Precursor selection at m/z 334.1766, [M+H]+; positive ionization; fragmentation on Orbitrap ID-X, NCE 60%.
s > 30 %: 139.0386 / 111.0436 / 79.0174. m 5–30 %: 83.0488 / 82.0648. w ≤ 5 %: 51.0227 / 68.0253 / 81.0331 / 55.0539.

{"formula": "C17H23N3O4", "smiles": "COC(=O)c1ccc(CN2CCC(c3nnc(C(C)C)o3)CC2)o1"}
